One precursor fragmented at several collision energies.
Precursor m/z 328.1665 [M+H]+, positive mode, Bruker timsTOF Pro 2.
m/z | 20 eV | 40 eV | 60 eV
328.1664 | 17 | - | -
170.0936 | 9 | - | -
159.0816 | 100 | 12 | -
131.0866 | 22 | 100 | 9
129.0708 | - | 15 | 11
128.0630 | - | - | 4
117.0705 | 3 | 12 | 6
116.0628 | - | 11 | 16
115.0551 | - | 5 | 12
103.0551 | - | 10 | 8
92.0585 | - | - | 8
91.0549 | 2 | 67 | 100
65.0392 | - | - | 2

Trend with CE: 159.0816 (C11H11O+) dominant early, 91.0549 (C7H7+) dominant late.
Q: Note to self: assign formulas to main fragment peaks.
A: 159.0816 C11H11O+; 131.0866 C10H11+; 129.0708 C10H9+; 117.0705 C9H9+; 116.0628 C9H8+; 115.0551 C9H7+; 91.0549 C7H7+
Q: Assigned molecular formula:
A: C18H21N3O3
Q: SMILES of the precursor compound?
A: Cc1nnc(C2CN(C(=O)C3(Cc4ccccc4)CC3)CCO2)o1
